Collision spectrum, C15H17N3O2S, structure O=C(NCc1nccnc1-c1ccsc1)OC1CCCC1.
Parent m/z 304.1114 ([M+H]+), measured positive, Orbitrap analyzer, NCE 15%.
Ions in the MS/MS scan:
175.032 249
192.059 999
236.049 460
304.112 206
